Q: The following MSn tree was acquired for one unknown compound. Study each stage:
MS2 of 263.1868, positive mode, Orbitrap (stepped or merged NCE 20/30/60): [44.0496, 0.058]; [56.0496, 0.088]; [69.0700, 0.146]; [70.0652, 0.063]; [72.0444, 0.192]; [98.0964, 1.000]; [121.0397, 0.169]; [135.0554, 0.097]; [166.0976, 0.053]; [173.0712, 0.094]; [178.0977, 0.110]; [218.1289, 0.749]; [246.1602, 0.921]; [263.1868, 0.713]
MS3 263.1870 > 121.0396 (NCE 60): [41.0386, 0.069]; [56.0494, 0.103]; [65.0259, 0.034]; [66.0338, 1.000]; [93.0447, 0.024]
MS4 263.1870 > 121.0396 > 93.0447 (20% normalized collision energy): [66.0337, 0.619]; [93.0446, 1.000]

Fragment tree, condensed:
C14H23N4O+ -(C8H18N2)-> C6H5N2O+ -(CO)-> C5H5N2+
{"adduct": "[M+H]+", "formula": "C14H22N4O", "smiles": "CN(C)C(=O)c1ccc(N2CCC(CCN)C2)nc1"}
